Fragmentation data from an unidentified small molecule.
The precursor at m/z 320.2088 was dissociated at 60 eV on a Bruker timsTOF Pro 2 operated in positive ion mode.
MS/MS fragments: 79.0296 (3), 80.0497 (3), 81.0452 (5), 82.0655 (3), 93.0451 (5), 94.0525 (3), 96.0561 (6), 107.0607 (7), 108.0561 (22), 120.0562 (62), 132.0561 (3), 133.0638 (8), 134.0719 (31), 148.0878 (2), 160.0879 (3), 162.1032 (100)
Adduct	[M+H]+
Neutral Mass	319.2008
Precursor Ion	C16H26N5O2+
Fragments	162.1032 C9H12N3+; 134.0719 C7H8N3+; 120.0562 C6H6N3+
Formula	C16H25N5O2
Rdbe	7
Smiles	O=C(CNCC1CCCN1c1cccnn1)NC1CCOCC1
